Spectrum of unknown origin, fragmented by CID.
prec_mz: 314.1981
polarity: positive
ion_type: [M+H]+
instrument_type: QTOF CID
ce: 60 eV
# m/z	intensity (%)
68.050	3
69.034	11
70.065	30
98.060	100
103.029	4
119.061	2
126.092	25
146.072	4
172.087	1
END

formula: C17H23N5O
smiles: N#Cc1ccnc(N2CCN(CCCN3CCCC3=O)CC2)c1
